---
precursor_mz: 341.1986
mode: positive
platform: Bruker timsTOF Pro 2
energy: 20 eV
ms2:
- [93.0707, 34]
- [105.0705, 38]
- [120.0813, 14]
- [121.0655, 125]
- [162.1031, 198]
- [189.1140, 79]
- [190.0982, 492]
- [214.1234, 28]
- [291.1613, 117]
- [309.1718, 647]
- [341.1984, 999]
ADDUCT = [M+H]+
FORMULA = C19H24N4O2
GROUPS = amide, methoxy, benzene ring, piperidine, pyrimidine
SMILES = N(Cc1ccccc1COC)C(=O)C1CCCN(c2ncccn2)C1
NAME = N-{[2-(methoxymethyl)phenyl]methyl}-1-(pyrimidin-2-yl)piperidine-3-carboxamide
